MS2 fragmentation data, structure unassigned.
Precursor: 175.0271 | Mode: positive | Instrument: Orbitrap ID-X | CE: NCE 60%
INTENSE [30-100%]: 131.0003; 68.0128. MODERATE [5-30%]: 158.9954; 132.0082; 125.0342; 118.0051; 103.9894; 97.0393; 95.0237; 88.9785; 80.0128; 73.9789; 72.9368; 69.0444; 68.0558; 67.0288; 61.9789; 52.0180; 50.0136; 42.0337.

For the [M+H]+ case the neutral comes to 175.0271 - 1.0073 = 174.0198 Da.
Of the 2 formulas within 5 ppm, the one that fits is C6H7ClN2O2 (+1.3 ppm, RDBE 4).
Fragment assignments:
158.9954 C5H4ClN2O2+, loss of CH4
132.0082 C4H5ClN2O+, loss of C2H3O
131.0003 C4H4ClN2O+, loss of C2H4O
125.0342 C5H5N2O2+, loss of CH3Cl
97.0393 C4H5N2O+, loss of C2H3ClO
95.0237 C4H3N2O+, loss of C2H5ClO
Answer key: 6-CHLORO-3,4-DIMETHOXYPYRIDAZINE (C6H7ClN2O2); SMILES COc1cc(Cl)nnc1OC
